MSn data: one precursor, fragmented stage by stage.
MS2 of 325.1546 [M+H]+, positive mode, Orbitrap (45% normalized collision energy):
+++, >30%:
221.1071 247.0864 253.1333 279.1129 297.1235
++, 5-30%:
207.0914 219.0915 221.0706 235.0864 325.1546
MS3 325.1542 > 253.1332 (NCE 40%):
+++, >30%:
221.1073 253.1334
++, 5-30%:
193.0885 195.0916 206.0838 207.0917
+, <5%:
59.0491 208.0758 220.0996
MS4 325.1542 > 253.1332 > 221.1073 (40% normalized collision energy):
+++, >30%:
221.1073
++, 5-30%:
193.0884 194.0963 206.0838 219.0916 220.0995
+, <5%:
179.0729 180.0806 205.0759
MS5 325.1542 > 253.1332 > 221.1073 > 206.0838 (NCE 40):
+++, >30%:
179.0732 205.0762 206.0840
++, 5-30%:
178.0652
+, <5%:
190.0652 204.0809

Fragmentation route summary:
C19H21N2O3+ -(C3H4O2)-> C16H17N2O+ -(CH4O)-> C15H13N2+ -(CH3)-> C14H10N2+
Question: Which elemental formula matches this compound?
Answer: C19H20N2O3
Question: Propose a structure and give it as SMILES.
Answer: CCOC(=O)c1cnc2c(ccc3ccccc32)c1NCCOC
